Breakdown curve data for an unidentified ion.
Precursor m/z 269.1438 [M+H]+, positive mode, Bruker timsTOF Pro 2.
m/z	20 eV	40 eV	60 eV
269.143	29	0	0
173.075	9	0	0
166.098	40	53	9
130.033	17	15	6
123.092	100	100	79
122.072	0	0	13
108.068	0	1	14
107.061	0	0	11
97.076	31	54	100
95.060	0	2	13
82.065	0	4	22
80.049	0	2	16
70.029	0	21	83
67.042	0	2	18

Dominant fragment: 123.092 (C7H11N2+) at low energy, 97.076 (C5H9N2+) at high energy.
{"fragments": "166.098 C8H12N3O+; 130.033 C5H8NOS+; 123.092 C7H11N2+; 122.072 C6H8N3+; 108.068 C6H8N2+; 107.061 C6H7N2+; 97.076 C5H9N2+; 95.060 C5H7N2+", "formula": "C12H20N4OS", "smiles": "Cc1nn(C)cc1C(C)NC(=O)N1CCSCC1"}
